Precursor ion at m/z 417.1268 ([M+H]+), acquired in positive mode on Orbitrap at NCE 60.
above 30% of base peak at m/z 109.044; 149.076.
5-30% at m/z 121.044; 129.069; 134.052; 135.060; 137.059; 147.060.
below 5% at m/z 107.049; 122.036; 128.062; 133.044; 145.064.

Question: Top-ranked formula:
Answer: C21H21FN2O4S
Question: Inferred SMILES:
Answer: COc1cc(Cc2noc(C3(Cc4ccccc4F)CC3)n2)ccc1S(C)(=O)=O
